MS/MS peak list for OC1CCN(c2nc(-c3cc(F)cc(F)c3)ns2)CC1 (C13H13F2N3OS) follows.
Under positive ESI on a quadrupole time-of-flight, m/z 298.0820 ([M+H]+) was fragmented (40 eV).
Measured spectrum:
226.0248 100 C9H6F2N3S+
109.0762 82
140.0309 74
199.0139 55 C8H5F2N2S+
172.0029 41
114.0370 36
280.0719 35 C13H12F2N3S+
252.0407 33 C11H8F2N3S+
298.0824 20 C13H14F2N3OS+
82.0655 18 C5H8N+
141.0485 16
87.0016 16 C2H3N2S+
